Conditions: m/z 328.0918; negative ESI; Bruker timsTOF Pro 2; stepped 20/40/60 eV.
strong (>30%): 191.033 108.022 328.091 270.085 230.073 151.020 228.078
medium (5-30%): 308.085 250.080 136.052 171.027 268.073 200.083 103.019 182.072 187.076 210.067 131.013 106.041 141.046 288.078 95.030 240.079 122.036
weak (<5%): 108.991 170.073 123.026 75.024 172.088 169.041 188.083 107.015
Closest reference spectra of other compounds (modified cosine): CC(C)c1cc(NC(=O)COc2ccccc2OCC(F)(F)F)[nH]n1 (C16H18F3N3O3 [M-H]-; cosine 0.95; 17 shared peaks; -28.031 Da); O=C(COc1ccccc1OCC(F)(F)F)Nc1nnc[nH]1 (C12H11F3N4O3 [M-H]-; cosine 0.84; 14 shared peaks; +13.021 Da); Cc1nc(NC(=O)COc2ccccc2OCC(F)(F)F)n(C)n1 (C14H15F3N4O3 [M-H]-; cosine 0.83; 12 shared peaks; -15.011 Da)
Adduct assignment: [M-H]-
Formulas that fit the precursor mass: C14H14F3N3O3 (+1.1 ppm), C9H18ClF2N7S (-3.1 ppm), C11H21ClFN3O3S (+4.4 ppm); 63 CHNOPSFCl formulas within 10 ppm
Anyone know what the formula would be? C14H14F3N3O3
What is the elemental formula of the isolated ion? C14H13F3N3O3-
Q: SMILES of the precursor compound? Cc1cc(NC(=O)COc2ccccc2OCC(F)(F)F)[nH]n1
